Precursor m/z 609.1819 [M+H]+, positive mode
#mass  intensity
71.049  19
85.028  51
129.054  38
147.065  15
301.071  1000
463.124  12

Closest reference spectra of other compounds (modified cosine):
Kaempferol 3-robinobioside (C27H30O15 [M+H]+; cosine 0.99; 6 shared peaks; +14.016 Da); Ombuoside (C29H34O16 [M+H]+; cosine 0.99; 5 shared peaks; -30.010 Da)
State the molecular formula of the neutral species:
C28H32O15
Identify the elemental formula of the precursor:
C28H33O15+
Can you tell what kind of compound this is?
Flavonoids / Flavonoid glycosides
NPClassifier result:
Shikimates and Phenylpropanoids; Flavonoids
Moieties:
phenol, alcohol, methoxy, glycoside, benzene ring
Report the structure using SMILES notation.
C1(O)C(CO)OC(Oc2c(-c3ccc(OC)cc3)oc3cc(OC4OC(C)C(O)C(O)C4O)cc(O)c3c2=O)C(O)C1O
Which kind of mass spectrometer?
Orbitrap ID-X
CE:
20% (normalized)
